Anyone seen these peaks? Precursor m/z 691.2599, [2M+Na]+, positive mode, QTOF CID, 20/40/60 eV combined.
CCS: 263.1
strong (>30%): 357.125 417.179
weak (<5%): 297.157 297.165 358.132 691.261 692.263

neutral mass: 334.1351
formula: C17H22N2O3S
precursor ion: C34H44N4NaO6S2+
fragments: 357.125 C17H22N2NaO3S+
smiles: CCCC1(CO)CCN(C(=O)c2coc(-c3csc(C)n3)c2)C1
